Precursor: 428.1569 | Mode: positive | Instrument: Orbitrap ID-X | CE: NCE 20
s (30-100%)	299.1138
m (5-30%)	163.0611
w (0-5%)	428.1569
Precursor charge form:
[M+H]+
Possible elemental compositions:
C10H25ClF3N9O2S (+0.9 ppm), C20H21N5O6 (+1.0 ppm), C12H26Cl2F3N7O2 (+4.5 ppm); 93 CHNOPSFCl formulas within 5 ppm
Formula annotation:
C20H21N5O6
Proposed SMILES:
NC1=NC(=O)C2C(CCc3ccc(C(=O)NC(CCC(=O)O)C(=O)O)cc3)=CN=C2N1
Substance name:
Pemetrexed (disodium hemipenta
